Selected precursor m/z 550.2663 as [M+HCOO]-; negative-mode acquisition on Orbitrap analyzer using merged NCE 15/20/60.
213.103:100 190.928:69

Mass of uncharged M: 505.2689
Formula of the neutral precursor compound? C28H35N5O4
Write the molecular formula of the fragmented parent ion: C29H36N5O6-
Annotate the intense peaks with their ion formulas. 213.103 C13H13N2O-
Compound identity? Capromorelin
Which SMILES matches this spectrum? c1cccc(CC23CN(C(=O)C(COCc4ccccc4)NC(=O)C(C)(C)N)CCC2=NN(C)C3=O)c1
